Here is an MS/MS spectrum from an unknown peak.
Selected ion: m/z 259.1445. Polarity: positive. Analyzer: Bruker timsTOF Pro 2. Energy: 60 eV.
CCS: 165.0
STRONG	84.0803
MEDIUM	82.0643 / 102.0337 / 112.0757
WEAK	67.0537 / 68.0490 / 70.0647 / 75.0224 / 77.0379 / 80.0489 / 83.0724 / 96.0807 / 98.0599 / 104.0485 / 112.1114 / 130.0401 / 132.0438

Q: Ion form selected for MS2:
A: [M+H]+
Q: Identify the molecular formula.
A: C15H18N2O2
Q: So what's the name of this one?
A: 3-[3-(2-oxopiperidin-1-yl)propoxy]benzonitrile
Q: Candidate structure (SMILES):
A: C(CCOc1cccc(C#N)c1)N1CCCCC1=O
